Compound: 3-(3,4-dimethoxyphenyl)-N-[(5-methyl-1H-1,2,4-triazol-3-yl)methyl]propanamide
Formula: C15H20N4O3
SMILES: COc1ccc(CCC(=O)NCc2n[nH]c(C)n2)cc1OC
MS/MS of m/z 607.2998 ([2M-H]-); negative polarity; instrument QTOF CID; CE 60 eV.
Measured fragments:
[303.1457, 79%] [208.0978, 100%] [193.0763, 4%] [149.0608, 12%] [135.0455, 4%] [134.0397, 7%] [130.0666, 6%] [112.0520, 3%] [111.0674, 88%] [94.0384, 5%]
CCS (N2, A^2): 236.8
